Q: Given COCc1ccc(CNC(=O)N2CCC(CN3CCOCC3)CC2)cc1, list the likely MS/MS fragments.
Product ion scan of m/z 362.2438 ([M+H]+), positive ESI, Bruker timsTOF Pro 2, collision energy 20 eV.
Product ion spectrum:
ProductMz Intensity ion
362.2446 100 C20H32N3O3+
135.0810 34 C9H11O+
98.0969 27 C6H12N+
211.1444 20 C11H19N2O2+
275.1756 19 C16H23N2O2+
232.1698 6
120.0816 4 C8H10N+
319.2378 4
226.1550 4 C11H20N3O2+
330.2192 3 C19H28N3O2+
185.1649 3 C10H21N2O+
